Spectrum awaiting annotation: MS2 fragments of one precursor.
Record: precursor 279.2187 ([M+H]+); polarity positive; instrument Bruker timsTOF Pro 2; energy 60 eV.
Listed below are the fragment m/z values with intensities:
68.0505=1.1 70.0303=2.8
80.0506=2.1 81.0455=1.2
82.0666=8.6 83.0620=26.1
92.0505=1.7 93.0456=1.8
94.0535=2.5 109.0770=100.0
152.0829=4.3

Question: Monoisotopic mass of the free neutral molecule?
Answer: 278.2107
Question: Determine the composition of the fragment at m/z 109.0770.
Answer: C6H9N2+
Question: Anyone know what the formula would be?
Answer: C15H26N4O
Question: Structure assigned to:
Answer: 3-(but-3-en-2-yl)-1-[1-(1-tert-butyl-3-methyl-1H-pyrazol-4-yl)ethyl]urea
Question: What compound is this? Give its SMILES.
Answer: C=CC(C)NC(=O)NC(C)c1cn(C(C)(C)C)nc1C
